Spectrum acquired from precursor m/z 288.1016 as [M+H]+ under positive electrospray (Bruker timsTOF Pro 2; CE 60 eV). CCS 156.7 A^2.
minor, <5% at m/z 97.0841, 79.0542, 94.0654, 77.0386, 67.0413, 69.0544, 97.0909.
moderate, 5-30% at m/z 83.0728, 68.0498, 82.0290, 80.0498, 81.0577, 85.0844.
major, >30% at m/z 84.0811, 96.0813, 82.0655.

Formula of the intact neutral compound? C11H17N3O4S. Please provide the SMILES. o1ccc(CS(=O)(=O)N2CCCCC2C(=O)NC)n1. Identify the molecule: N-methyl-1-[(1,2-oxazol-3-yl)methanesulfonyl]piperidine-2-carboxamide.
